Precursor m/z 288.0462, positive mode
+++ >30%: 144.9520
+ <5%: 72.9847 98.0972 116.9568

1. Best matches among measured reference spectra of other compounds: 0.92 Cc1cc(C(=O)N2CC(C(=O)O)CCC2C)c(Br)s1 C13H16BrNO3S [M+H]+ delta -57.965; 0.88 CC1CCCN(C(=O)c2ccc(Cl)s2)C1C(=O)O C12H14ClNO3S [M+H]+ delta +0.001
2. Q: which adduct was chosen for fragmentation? [M+H]+
3. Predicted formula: C12H14ClNO3S
4. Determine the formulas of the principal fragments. 144.9520 C5H2ClOS+; 116.9568 C4H2ClS+; 98.0972 C6H12N+
5. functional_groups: carboxylic acid, amide, piperidine, thiophene, aryl chloride
6. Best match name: 1-(3-chlorothiophene-2-carbonyl)-5-methylpiperidine-2-carboxylic acid
7. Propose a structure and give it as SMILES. CC1CCC(C(=O)O)N(C(=O)c2sccc2Cl)C1
8. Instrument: Bruker timsTOF Pro 2
9. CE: 40 eV
10. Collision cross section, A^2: 157.2
